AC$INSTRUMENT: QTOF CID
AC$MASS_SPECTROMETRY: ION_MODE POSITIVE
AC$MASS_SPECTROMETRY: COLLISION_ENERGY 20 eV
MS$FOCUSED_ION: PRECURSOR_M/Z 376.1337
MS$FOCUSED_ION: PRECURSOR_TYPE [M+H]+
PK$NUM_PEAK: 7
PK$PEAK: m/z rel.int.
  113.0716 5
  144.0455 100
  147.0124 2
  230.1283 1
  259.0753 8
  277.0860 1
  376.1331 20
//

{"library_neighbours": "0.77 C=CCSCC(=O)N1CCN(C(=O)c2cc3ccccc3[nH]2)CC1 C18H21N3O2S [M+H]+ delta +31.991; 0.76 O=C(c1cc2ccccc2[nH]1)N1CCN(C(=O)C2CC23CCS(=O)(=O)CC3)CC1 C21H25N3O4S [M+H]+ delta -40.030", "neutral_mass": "375.1253", "formula": "C18H21N3O4S", "rdbe": "10", "smiles": "O=C(c1cc2ccccc2[nH]1)N1CCN(C(=O)C2CCS(=O)(=O)C2)CC1", "name": "3-[4-(1H-indole-2-carbonyl)piperazine-1-carbonyl]-1lambda6-thiolane-1,1-dione"}
